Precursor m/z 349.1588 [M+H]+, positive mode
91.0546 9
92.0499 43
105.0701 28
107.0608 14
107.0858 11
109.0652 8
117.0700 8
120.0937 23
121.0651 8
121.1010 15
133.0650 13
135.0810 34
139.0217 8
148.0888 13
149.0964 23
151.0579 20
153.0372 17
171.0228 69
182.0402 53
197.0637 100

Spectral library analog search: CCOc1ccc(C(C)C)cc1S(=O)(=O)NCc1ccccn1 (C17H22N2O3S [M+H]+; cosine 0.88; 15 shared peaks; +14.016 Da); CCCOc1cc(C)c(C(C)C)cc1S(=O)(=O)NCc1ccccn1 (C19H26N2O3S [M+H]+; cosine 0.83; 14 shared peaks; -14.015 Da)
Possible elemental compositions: C13H27F3N2OS2 (-0.5 ppm), C10H26ClFN6O2S (+1.4 ppm), C18H24N2O3S (+2.2 ppm), C20H25ClO3 (+6.6 ppm), C16H23F3N2OS (+9.2 ppm); 67 CHNOPSFCl formulas within 10 ppm
Molecular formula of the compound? C18H24N2O3S
Assign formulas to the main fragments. 197.0637 C10H13O2S+; 182.0402 C9H10O2S+; 151.0579 C9H11S+; 149.0964 C10H13O+; 135.0810 C9H11O+; 120.0937 C9H12+; 105.0701 C8H9+; 92.0499 C6H6N+
Functional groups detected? sulfonamide; benzene ring; pyridine
Which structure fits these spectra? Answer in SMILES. CCOc1cc(C)c(C(C)C)cc1S(=O)(=O)NCc1ccccn1
MS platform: Bruker timsTOF Pro 2
CE: 40 eV
Collision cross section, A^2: 188.3
